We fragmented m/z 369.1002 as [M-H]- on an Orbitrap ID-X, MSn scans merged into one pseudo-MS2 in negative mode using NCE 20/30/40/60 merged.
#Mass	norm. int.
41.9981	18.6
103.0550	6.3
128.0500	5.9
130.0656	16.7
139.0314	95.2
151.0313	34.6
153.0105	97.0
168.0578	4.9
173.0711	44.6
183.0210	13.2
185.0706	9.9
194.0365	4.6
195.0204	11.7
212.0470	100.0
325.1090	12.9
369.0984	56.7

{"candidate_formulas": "C10H16F6N4O4 (-0.3 ppm), C12H22F4O6S (+0.4 ppm), C20H19ClN2O3 (-2.5 ppm); 66 CHNOPSFCl formulas within 5 ppm", "formula": "C20H19ClN2O3", "diagnostic_ions": "41.9981 = cyanate", "class": "Organic acids and derivatives > Carboxylic acids and derivatives > Amino acids, peptides, and analogues", "smiles": "O=C(O)CC(CNC(=O)Cc1c[nH]c2ccccc12)c1ccc(Cl)cc1"}
